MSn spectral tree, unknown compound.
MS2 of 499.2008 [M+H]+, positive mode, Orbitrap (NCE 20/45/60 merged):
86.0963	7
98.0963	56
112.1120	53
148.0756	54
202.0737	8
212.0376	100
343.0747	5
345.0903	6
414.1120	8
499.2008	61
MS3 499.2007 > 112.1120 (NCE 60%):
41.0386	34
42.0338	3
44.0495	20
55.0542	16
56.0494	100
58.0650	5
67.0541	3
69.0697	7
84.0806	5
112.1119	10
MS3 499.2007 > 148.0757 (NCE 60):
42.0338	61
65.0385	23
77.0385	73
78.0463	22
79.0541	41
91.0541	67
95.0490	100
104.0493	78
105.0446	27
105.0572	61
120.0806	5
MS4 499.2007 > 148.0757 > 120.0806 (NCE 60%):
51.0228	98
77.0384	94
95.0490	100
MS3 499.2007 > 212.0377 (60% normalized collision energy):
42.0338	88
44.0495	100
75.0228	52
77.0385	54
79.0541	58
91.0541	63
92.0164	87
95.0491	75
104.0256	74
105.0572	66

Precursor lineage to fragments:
C25H31N4O5S+ -(C18H17N3O5S)-> C7H14N+
C25H31N4O5S+ -(C16H21N3O4S)-> C9H10NO+ -(CO)-> C8H10N+
C25H31N4O5S+ -(C16H21N3O2)-> C9H10NO3S+
Q: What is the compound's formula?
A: C25H30N4O5S
Q: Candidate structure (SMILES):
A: CN(C)S(=O)(=O)c1ccc(C(O)=C2C(=O)C(=O)N(CCN3CCCCC3)C2c2cccnc2)cc1
